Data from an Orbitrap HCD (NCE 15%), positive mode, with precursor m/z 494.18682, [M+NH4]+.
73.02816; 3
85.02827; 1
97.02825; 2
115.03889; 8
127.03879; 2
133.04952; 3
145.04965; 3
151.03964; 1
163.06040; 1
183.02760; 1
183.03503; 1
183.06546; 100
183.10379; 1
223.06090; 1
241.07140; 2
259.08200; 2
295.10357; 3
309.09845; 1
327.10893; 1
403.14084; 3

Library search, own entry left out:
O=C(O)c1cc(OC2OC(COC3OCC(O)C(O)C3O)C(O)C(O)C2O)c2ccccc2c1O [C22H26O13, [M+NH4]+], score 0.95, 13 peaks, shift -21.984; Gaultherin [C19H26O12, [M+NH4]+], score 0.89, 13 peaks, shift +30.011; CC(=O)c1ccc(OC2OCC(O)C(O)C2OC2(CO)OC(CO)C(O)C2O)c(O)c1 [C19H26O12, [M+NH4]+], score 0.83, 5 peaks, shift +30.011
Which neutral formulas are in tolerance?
C20H28O13 (0.0 ppm), C15H22F2N10O4S (+3.3 ppm), C20H25ClN8O2S (+4.3 ppm), C21H27ClF6O3 (-4.8 ppm); 177 CHNOPSFCl formulas within 5 ppm
Molecular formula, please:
C20H28O13
Key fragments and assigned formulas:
295.10357 C11H19O9+; 183.06546 C9H11O4+; 115.03889 C5H7O3+
Class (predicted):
Carbohydrates and carbohydrate conjugates
Common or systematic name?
Primeverin
Compound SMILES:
COC(=O)c1ccc(OC)cc1OC1OC(COC2OCC(O)C(O)C2O)C(O)C(O)C1O
